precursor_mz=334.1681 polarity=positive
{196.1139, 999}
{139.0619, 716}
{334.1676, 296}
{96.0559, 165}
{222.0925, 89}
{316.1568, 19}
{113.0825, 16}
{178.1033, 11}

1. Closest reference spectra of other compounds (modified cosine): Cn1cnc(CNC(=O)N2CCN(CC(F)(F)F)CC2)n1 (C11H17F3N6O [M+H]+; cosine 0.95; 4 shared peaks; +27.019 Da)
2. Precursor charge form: [M+H]+
3. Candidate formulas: C16H20FN5O2 (+2.2 ppm), C15H25ClFN3O2 (-3.3 ppm), C8H25ClFN9S (-5.4 ppm), C11H20F5N5O (+6.1 ppm), C11H18F3N9 (-8.7 ppm); 37 CHNOPSFCl formulas within 10 ppm
4. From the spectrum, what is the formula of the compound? C16H20FN5O2
5. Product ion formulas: 222.0925 C12H13FNO2+, 196.1139 C11H15FNO+, 139.0619 C5H7N4O+, 96.0559 C4H6N3+
6. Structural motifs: urea, benzene ring, morpholine, aryl fluoride
7. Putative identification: 2-(4-fluoro-3-methylphenyl)-N-[(1-methyl-1H-1,2,4-triazol-3-yl)methyl]morpholine-4-carboxamide
8. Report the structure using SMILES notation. n1cn(C)nc1CNC(=O)N1CCOC(c2ccc(F)c(C)c2)C1
9. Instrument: Bruker timsTOF Pro 2
10. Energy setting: 20 eV
11. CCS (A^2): 182.2
